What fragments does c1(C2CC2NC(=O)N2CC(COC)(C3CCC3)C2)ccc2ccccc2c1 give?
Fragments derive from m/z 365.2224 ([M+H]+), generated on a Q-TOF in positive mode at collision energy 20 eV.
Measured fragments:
(79.055,13) "C6H7+",
(81.071,3) "C6H9+",
(91.055,2) "C7H7+",
(93.071,4) "C7H9+",
(95.086,8) "C7H11+",
(105.071,3) "C8H9+",
(107.086,15) "C8H11+",
(121.066,2) "C8H9O+",
(122.097,4) "C8H12N+",
(150.092,6) "C9H12NO+",
(156.139,12) "C9H18NO+",
(167.087,25) "C13H11+",
(182.118,100) "C10H16NO2+",
(199.145,26) "C10H19N2O2+",
(211.145,3) "C11H19N2O2+",
(365.223,52) "C23H29N2O2+"
Collision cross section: 199.6
